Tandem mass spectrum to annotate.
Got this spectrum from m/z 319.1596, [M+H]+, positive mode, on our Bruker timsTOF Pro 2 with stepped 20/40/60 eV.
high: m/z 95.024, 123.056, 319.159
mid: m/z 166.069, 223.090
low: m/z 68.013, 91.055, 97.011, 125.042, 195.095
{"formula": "C16H22N4OS", "smiles": "CCn1cc(C(=O)N(C)CC2CCCc3sc(C)nc32)cn1"}
